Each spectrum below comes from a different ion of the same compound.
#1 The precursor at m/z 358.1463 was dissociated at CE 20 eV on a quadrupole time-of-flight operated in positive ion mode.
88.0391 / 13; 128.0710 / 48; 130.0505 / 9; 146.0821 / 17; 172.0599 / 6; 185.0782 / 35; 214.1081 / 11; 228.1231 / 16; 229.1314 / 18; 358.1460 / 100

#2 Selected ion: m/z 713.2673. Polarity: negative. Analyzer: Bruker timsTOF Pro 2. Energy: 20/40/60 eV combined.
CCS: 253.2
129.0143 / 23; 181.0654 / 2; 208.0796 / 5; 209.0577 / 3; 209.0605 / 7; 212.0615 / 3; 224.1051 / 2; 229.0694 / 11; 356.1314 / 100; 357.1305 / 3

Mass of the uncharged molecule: 357.1390 from 358.1463 as [M+H]+; 357.1373 from 713.2673 as [2M-H]-.
- Elemental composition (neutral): C17H21F2NO5
- MS2 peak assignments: from the [2M-H]- precursor, 356.1314 C17H20F2NO5-
- Record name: 2-{4-[2-(2,4-difluorophenoxy)-3-methylbutanoyl]morpholin-2-yl}acetic acid
- Top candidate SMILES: C(C(=O)O)C1CN(C(=O)C(Oc2ccc(F)cc2F)C(C)C)CCO1
